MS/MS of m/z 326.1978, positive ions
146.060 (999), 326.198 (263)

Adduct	[M+H]+
Neutral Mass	325.1903
Formula	C18H23N5O
Smiles	CN1CC(NC(=O)c2ccc3c(c2)CCN3)C(c2cncn2C)C1
Instrument	Orbitrap ID-X
Collision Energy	NCE 20
